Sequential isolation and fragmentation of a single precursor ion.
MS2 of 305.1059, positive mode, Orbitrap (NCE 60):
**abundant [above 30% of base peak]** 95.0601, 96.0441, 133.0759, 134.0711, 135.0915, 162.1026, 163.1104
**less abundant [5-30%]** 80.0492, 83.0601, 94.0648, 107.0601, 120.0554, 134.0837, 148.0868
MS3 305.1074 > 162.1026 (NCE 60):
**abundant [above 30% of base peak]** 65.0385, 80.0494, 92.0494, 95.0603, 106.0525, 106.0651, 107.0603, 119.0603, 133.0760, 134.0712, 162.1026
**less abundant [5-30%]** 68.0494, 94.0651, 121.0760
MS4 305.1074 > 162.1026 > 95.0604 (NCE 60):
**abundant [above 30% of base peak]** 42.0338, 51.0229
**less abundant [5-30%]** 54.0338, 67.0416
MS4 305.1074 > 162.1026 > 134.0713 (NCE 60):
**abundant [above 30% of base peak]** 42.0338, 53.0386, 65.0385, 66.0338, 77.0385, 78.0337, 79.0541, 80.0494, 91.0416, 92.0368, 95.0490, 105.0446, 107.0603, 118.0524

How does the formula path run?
C14H17N4O2S+ -(C5H5NO2S)-> C9H12N3+ -(C2H4)-> C7H8N3+
adduct: [M+H]+
formula: C14H16N4O2S
smiles: n1ccccc1S(=O)(=O)N1CCC=C(c2cnn(C)c2)C1
